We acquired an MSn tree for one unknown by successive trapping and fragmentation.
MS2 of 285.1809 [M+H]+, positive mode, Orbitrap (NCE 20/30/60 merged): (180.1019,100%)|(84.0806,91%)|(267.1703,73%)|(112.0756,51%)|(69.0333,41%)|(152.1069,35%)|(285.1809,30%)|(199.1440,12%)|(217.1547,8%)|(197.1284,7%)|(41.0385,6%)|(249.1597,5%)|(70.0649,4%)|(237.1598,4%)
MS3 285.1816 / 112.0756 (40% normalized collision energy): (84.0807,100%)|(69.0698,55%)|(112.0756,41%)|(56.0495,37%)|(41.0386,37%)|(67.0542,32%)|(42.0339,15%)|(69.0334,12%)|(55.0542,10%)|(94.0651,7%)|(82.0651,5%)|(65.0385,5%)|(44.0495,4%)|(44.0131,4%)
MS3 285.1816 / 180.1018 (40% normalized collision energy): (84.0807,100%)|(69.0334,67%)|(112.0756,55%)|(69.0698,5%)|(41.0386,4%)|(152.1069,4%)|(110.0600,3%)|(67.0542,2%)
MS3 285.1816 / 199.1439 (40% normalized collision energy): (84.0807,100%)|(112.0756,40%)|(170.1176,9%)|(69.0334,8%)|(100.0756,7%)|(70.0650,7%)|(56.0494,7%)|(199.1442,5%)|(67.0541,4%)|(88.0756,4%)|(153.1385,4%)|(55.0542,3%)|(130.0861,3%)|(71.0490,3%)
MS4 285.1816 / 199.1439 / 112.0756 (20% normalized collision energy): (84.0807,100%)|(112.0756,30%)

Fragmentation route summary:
C14H25N2O4+, minus C8H15NO3 gives C6H10NO+
C14H25N2O4+, minus C4H11NO2 gives C10H14NO2+
C14H25N2O4+, minus C4H6O2 gives C10H19N2O2+, minus C4H9NO gives C6H10NO+
formula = C14H24N2O4
name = 1-cyclopropanecarbonyl-N-(2,3-dihydroxy-2-methylpropyl)piperidine-3-carboxamide
smiles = C1C(C(=O)NCC(C)(O)CO)CCCN1C(=O)C1CC1
